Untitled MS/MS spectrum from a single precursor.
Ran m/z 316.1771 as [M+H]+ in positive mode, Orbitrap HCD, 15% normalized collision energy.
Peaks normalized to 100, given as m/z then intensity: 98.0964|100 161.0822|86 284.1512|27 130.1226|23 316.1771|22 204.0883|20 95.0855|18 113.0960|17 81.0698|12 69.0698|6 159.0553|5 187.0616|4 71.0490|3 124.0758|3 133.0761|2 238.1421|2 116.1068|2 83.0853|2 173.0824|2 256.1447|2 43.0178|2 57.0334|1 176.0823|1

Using [M+H]+, the arithmetic 316.1771 - 1.0073 gives 315.1698 Da for M.
Searched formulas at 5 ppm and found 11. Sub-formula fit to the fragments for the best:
C16H21N5O2 +0.9 ppm, 100%
C16H29NOS2 +2.4 ppm, 71%
C13H22FN5O3 -2.7 ppm, 65%
C14H26N3O3P -4.3 ppm, 64%
C16H29NOS2 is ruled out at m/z 161.0822, a fragment that C16H21N5O2 explains as C8H9N4+.
Fragment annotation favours C16H21N5O2, with a +0.9 ppm error and RDBE of 9.
Explained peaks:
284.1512 C15H18N5O+, loss of methanol (CH4O)
204.0883 C9H10N5O+, loss of C7H12O
161.0822 C8H9N4+, loss of C8H13NO2
130.1226 C7H16NO+, loss of C9H6N4O
113.0960 C7H13O+, loss of C9H9N5O
98.0964 C6H12N+, loss of C10H10N4O2
95.0855 C7H11+, loss of C9H11N5O2
Annotation: COCCC1(CNC(=O)Nc2cccc(-n3ccnn3)c2)CC1, C16H21N5O2
